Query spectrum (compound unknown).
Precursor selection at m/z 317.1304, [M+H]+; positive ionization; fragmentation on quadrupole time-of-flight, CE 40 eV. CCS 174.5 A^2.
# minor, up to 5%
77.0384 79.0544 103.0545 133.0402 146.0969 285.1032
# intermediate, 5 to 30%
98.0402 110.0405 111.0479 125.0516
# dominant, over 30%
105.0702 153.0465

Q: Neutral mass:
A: 316.1223
Q: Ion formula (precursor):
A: C17H18FN2O3+
Q: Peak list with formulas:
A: 153.0465 C7H6FN2O+, 125.0516 C6H6FN2+, 105.0702 C8H9+
Q: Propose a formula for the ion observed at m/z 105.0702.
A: C8H9+
Q: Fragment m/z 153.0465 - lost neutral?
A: C10H12O2
Q: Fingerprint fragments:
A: 77.0384 = phenyl
Q: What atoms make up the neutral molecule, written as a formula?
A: C17H17FN2O3
Q: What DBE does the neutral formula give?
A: 10
Q: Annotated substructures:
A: amide, methoxy, carbamate, benzene ring, aryl fluoride
Q: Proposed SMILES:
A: COC(=O)Nc1cc(NC(=O)Cc2ccccc2C)ccc1F
